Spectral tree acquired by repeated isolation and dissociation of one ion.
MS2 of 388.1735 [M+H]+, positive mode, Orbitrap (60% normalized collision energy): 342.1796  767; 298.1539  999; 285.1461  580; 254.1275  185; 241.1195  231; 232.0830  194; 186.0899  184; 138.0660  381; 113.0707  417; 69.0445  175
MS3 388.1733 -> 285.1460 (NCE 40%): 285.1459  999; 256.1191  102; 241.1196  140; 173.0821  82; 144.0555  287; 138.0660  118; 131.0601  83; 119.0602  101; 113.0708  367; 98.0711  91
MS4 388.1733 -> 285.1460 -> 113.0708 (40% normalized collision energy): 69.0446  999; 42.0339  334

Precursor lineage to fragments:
C17H22N7O4+ -(C3H5NO3)-> C14H17N6O+
Formula:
C17H21N7O4
In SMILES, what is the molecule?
O=[N+]([O-])c1ccc(Nc2nc(N3CCOCC3)nc(N3CCOCC3)n2)cc1
